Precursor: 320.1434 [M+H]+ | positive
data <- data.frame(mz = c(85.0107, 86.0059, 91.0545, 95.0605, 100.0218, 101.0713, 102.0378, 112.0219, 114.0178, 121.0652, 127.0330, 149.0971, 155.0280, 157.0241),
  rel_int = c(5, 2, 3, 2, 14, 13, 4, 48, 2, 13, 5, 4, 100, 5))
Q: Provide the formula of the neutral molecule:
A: C16H21N3O2S
Q: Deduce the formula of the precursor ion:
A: C16H22N3O2S+
Q: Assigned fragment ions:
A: 155.0280 C6H7N2OS+; 112.0219 C5H6NS+; 100.0218 C4H6NS+
Q: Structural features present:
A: urea; benzene ring; thiazole
Q: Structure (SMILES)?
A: Cc1cccc(OCC(C)NC(=O)NCc2scnc2C)c1
Q: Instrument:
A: Bruker timsTOF Pro 2
Q: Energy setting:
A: 40 eV
Q: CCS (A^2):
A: 171.2
